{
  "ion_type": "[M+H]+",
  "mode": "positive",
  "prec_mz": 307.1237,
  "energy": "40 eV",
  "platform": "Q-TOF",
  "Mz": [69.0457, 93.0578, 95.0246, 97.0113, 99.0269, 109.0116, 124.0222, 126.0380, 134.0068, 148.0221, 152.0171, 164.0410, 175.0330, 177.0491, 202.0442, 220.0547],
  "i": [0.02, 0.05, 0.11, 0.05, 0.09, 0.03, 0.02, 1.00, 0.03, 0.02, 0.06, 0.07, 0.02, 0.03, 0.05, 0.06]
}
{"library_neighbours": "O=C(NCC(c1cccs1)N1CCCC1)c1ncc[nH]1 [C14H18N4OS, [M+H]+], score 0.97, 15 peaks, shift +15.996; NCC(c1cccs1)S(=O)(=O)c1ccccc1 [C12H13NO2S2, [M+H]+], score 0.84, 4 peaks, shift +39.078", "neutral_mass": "306.1150", "formula": "C14H18N4O2S", "fragments": "220.0547 C10H10N3OS+; 202.0442 C10H8N3S+; 164.0410 C8H8N2S+; 152.0171 C7H6NOS+; 126.0380 C6H8NS+; 99.0269 C5H7S+; 95.0246 C4H3N2O+; 93.0578 C6H7N+", "smiles": "N(CC(c1cccs1)N1CCOCC1)C(=O)c1ncc[nH]1"}
